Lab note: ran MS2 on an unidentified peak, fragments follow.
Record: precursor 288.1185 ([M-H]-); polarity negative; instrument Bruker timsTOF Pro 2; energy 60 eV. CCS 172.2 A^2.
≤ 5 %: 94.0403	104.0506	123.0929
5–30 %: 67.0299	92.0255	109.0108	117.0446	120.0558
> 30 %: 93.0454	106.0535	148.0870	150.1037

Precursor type [M-H]-; M(neutral) = 288.1185 + 1.0073 = 289.1258 Da.
27 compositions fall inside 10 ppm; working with C15H19N3OS (+3.1 ppm; RDBE 8).
Sub-formulas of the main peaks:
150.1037 C8H12N3-, loss of C7H6OS
148.0870 C8H10N3-, loss of C7H8OS
120.0558 C6H6N3-, loss of C9H12OS
109.0108 C6H5S-, loss of C9H13N3O
106.0535 C6H6N2-, loss of C9H12NOS
93.0454 C5H5N2-, loss of C10H13NOS
92.0255 C4H2N3-, loss of C11H16OS
Possible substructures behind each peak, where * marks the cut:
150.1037 *N1CCCCC1c1ncc[nH]1
148.0870 *N1CCCCC1c1ncc[nH]1
109.0108 *Cc1ccc(C)s1
106.0535 *CCC(*)c1ncc[nH]1
Note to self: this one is Cc1ccc(CC(=O)N2CCCCC2c2ncc[nH]2)s1, C15H19N3OS.
